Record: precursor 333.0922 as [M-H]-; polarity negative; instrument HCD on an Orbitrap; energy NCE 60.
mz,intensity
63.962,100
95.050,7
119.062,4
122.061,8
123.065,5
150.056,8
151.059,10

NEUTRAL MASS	334.0987
FORMULA	C16H18N2O4S
RDBE	9
GROUPS	amide, aniline nitrogen, sulfonamide, benzene ring, furan
SMILES	Cc1cc(C(=O)Nc2ccc(N3CCCS3(=O)=O)cc2)c(C)o1
